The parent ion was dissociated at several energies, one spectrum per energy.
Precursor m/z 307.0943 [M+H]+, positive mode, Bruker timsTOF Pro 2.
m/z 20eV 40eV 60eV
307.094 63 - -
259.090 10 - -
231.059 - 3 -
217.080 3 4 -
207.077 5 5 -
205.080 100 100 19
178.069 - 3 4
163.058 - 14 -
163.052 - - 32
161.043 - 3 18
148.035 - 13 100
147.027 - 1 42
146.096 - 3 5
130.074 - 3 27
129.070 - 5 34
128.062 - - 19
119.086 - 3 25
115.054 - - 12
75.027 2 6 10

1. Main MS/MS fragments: 205.080 C11H13N2S+; 75.027 C3H7S+
2. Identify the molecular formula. C15H18N2OS2
3. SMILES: CSCCC(=O)Nc1nc(-c2ccc(C)cc2)c(C)s1
